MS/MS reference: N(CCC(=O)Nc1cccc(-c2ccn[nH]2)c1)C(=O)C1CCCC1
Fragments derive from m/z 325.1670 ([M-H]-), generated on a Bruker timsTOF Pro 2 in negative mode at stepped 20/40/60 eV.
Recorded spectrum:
112.076   0.03; 158.073   1.00; 200.083   0.03; 212.083   0.13; 229.109   0.08; 325.168   0.62
